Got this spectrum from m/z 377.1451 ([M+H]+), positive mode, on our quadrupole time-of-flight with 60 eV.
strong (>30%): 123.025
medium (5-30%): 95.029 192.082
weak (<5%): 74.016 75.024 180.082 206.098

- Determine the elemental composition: C18H21FN4O2S
- Any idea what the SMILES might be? CC(C(=O)Nc1nccs1)N1CCCN(C(=O)c2ccc(F)cc2)CC1
- What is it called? 2-[4-(4-fluorobenzoyl)-1,4-diazepan-1-yl]-N-(1,3-thiazol-2-yl)propanamide
